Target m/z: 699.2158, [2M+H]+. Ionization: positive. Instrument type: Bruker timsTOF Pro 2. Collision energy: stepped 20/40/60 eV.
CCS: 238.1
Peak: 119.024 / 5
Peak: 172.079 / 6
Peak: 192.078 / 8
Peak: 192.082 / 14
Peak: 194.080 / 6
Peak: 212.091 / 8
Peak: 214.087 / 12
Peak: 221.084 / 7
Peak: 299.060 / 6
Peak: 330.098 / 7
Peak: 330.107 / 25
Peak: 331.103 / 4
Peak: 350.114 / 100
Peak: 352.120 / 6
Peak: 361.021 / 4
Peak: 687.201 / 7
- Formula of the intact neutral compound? C17H14F3N3O2
- What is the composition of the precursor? C34H29F6N6O4+
- Inferred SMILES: N#Cc1cc(C(=O)N2CC(O)CC2c2ccccc2C(F)(F)F)c[nH]1
